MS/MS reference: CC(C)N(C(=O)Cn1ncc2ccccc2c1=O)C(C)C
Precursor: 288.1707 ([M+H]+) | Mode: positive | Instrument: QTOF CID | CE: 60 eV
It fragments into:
(132.045, 1.00), (104.050, 0.54), (159.056, 0.43), (77.039, 0.33), (104.026, 0.12), (102.034, 0.11), (129.045, 0.10)
Ion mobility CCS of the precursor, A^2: 165.3
